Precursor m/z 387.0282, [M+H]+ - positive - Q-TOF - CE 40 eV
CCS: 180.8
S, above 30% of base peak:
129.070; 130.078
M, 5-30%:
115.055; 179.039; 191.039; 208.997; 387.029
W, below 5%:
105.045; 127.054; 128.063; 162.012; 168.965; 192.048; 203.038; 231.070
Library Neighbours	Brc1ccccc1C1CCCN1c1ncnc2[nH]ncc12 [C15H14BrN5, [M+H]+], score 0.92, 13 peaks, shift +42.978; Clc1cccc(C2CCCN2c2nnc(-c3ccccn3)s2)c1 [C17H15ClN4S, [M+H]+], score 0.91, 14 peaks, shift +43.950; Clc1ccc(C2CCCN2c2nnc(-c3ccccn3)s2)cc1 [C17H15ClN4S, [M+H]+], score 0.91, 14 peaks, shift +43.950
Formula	C17H15BrN4S
Fragments	208.997 C10H10Br+, 191.039 C8H7N4S+, 179.039 C7H7N4S+, 168.965 C7H6Br+, 130.078 C10H10+, 129.070 C10H9+, 128.063 C10H8+, 115.055 C9H7+
Smiles	Brc1ccc(C2CCCN2c2nnc(-c3ccccn3)s2)cc1
Name	2-{5-[2-(4-bromophenyl)pyrrolidin-1-yl]-1,3,4-thiadiazol-2-yl}pyridine
